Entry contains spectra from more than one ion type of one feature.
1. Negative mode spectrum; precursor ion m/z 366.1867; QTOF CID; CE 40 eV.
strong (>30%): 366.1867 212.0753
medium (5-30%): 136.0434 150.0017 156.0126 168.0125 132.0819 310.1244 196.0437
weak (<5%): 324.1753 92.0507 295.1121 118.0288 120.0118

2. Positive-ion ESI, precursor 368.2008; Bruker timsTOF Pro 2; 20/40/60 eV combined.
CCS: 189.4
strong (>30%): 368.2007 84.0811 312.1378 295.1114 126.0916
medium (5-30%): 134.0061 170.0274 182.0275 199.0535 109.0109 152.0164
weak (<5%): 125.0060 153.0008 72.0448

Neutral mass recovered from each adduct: 367.1940 from 366.1867 as [M-H]-; 367.1935 from 368.2008 as [M+H]+.
{"formula": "C18H29N3O3S", "fragments": "from the [M+H]+ precursor, 312.1378 C14H22N3O3S+; 295.1114 C14H19N2O3S+; 134.0061 C7H4NS+; 126.0916 C7H12NO+; 84.0811 C5H10N+", "smiles": "CC(=O)N1CCC(NCc2ccccc2S(=O)(=O)NC(C)(C)C)CC1"}
